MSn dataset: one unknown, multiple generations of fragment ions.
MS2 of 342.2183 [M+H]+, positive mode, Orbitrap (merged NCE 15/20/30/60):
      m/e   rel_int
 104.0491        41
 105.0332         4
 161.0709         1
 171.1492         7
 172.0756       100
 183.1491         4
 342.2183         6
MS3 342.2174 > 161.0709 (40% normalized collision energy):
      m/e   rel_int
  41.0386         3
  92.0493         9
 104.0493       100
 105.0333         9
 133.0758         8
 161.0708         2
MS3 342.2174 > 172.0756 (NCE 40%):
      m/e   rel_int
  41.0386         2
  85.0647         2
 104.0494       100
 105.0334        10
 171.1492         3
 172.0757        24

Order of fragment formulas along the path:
C20H28N3O2+ -(C11H19NO)-> C9H9N2O+
C20H28N3O2+ -(C9H18N2O)-> C11H10NO+
Q: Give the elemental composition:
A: C20H27N3O2
Q: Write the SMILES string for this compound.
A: Cc1nc(-c2ccccc2)oc1CN1CCN(CC2CCCO2)CC1
